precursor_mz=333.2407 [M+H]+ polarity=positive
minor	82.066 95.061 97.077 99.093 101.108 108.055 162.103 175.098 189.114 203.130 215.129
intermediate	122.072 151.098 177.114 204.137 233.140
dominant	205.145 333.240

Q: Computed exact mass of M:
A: 332.2325
Q: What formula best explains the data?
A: C17H28N6O
Q: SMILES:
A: n1ccc(N2CCC(C(=O)N3CCN(C)CC3)CC2)nc1N(C)C
Q: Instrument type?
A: Bruker timsTOF Pro 2
Q: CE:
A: stepped 20/40/60 eV
Q: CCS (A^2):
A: 187.8
